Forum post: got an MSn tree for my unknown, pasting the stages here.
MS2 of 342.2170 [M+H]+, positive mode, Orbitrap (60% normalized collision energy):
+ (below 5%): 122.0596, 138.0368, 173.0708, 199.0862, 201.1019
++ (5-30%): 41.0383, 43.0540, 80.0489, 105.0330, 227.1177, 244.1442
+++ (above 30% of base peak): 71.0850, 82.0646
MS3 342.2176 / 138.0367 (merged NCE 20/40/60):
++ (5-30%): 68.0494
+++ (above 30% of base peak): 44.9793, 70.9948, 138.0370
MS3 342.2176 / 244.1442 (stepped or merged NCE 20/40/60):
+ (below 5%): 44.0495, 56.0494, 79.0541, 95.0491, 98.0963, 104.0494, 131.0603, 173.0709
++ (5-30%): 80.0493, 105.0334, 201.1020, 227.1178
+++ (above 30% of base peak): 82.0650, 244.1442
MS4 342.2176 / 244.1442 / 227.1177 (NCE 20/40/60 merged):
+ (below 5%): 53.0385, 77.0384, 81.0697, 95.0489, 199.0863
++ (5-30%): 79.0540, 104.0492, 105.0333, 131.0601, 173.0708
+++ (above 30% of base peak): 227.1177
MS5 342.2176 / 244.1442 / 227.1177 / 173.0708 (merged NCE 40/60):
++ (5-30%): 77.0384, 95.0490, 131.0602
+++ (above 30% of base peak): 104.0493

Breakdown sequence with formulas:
C20H28N3O2+, minus C6H10O gives C14H18N3O+, minus H3N gives C14H15N2O+, minus C4H6 gives C10H9N2O+
Q: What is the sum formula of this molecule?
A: C20H27N3O2
Q: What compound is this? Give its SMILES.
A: C(CC)(CC)C(=O)N1CCC(Cc2nnc(-c3ccccc3)o2)CC1
